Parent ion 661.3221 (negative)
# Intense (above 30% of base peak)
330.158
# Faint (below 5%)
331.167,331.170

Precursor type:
[2M-H]-
Molecular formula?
C16H21N5O3
Product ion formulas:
330.158 C16H20N5O3-
Instrument:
Bruker timsTOF Pro 2
Collision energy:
40 eV
CCS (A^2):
252.9
